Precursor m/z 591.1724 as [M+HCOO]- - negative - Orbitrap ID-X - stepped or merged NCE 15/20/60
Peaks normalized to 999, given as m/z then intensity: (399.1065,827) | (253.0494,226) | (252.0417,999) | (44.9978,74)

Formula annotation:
C27H30O12
Top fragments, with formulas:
253.0494 C15H9O4-, 252.0417 C15H8O4-, 44.9978 CHO2-
Predicted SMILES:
C1(Oc2ccc(-c3coc4cc(OC5OC(C)C(O)C(O)C5O)ccc4c3=O)cc2)OC(C)C(O)C(O)C1O
